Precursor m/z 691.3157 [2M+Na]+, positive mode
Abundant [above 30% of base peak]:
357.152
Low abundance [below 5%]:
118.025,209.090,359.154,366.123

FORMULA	C14H21F3N4O2
INSTRUMENT	Bruker timsTOF Pro 2
COLLISION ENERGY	stepped 20/40/60 eV
CCS	254.1
